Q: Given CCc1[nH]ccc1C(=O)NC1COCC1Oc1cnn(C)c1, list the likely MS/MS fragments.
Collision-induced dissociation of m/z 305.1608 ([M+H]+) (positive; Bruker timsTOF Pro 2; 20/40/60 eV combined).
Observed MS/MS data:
mass: 122.0612 | height: 100 | assignment: C7H8NO+
mass: 94.0659 | height: 10 | assignment: C6H8N+
mass: 107.0372 | height: 6
mass: 79.0423 | height: 4 | assignment: C5H5N+
mass: 191.1186 | height: 3 | assignment: C11H15N2O+
mass: 305.1607 | height: 3 | assignment: C15H21N4O3+
